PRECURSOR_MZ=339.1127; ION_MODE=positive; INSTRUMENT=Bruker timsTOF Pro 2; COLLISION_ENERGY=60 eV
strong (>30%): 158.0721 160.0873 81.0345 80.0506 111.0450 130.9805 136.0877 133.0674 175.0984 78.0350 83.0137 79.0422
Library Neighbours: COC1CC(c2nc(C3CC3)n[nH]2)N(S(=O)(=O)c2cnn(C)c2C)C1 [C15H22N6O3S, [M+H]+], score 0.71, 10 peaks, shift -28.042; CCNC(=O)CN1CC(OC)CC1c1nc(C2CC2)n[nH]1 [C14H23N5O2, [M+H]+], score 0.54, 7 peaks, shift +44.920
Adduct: [M+H]+
Candidate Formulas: C14H18N4O4S (+1.6 ppm), C11H19FN4O5S (-1.8 ppm), C16H16F2N2O4 (-7.1 ppm); 82 CHNOPSFCl formulas within 10 ppm
Formula: C14H18N4O4S
Smiles: COC1CC(c2nc(C3CC3)n[nH]2)N(S(=O)(=O)c2ccco2)C1
